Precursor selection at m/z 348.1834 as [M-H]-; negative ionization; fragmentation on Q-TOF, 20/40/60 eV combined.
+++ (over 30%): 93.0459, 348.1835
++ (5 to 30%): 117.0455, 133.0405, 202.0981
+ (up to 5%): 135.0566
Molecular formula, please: C20H23N5O
What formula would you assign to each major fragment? 202.0981 C11H12N3O-; 133.0405 C7H5N2O-; 117.0455 C7H5N2-; 93.0459 C5H5N2-
What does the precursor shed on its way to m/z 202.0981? C9H10N2
Predicted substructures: amide; tertiary amine; benzene ring; pyridine; pyrrolidine; imidazole
Identify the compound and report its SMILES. CCn1c(C2CCCN2CC(=O)Nc2cccnc2)nc2ccccc21
